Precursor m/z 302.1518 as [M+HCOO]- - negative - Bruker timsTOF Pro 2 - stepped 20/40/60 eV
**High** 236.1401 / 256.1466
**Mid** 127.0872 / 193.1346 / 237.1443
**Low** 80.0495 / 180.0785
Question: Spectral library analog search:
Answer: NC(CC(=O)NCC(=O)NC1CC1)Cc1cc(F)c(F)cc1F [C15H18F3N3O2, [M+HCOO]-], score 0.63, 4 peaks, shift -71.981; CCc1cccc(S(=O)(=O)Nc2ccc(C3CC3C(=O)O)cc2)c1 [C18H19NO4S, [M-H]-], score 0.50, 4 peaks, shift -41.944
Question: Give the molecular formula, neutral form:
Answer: C12H20FN3O2
Question: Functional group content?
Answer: lactam, urea, piperazine
Question: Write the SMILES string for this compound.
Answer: CCN1CCN(C(=O)NC2CC(C)(F)C2)CC1=O
